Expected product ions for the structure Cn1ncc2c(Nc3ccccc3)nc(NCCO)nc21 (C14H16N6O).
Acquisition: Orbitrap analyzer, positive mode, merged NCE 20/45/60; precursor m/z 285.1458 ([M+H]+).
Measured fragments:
mz,intensity
77.039,5
95.049,6
105.045,2
147.067,2
148.062,2
199.098,7
224.093,35
225.113,2
241.119,6
267.135,33
285.145,100
